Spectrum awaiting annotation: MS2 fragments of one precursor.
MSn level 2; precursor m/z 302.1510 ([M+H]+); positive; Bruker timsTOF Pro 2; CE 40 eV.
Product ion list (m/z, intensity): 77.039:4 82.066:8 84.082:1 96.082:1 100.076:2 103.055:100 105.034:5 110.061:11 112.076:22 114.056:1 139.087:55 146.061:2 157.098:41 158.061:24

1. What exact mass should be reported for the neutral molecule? 301.1426
2. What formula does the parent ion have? C16H20N3O3+
3. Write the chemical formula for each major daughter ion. 158.061 C10H8NO+, 157.098 C7H13N2O2+, 139.087 C7H11N2O+, 112.076 C6H10NO+, 110.061 C6H8NO+, 82.066 C5H8N+, 77.039 C6H5+
4. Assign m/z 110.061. C6H8NO+
5. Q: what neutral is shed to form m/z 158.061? C6H12N2O2
6. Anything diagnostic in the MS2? 77.039 = phenyl
7. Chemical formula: C16H19N3O3
8. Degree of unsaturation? 9
9. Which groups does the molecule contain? amide; alcohol; tertiary amine; benzene ring; piperidine
10. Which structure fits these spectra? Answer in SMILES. NC(=O)C1(O)CCCN(Cc2ncc(-c3ccccc3)o2)C1
